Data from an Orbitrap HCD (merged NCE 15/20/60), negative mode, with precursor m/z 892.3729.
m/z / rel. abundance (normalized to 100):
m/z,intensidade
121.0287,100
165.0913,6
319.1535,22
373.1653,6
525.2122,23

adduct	[M+HCOO]-
neutral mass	847.3779
precursor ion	C47H58NO16-
fragments	525.2122 C29H33O9-, 319.1535 C18H23O5-, 121.0287 C7H5O2-
formula	C46H57NO14
rdbe	19
class	Lipids and lipid-like molecules / Prenol lipids
groups	ester; amide; ketone; alcohol; benzene ring
smiles	CCCCCC(=O)NC(c1ccccc1)C(O)C(=O)OC1CC2(O)C(OC(=O)c3ccccc3)C3C4(OC(C)=O)COC4CC(O)C3(C)C(=O)C(OC(C)=O)C(=C1C)C2(C)C
name	Taxol C
